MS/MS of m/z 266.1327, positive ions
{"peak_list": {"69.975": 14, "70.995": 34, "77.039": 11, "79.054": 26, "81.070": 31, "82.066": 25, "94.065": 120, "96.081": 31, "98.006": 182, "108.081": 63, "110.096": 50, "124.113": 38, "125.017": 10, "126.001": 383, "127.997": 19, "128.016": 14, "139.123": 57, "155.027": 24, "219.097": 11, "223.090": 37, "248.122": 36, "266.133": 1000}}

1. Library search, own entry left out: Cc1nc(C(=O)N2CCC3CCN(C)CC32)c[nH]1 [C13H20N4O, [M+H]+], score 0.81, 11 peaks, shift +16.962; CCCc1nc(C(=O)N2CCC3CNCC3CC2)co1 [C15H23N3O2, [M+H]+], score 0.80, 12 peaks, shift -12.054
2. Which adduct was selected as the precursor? [M+H]+
3. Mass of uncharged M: 265.1249
4. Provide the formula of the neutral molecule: C13H19N3OS
5. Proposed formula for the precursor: C13H20N3OS+
6. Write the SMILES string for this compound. Cc1cc(C(=O)N2CC3CCN(C)CC3C2)ns1
7. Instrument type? Bruker timsTOF Pro 2
8. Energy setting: stepped 20/40/60 eV
9. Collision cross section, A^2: 167.2
